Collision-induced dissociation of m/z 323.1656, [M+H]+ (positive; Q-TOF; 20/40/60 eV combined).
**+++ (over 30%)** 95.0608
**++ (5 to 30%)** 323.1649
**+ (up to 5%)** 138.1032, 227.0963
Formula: C14H22N6OS
Fragments: 95.0608 C5H7N2+
Groups: amide, tertiary amine, pyrazole
Smiles: CC(C)Cc1nnc(NC(=O)CN(C)Cc2cnn(C)c2)s1
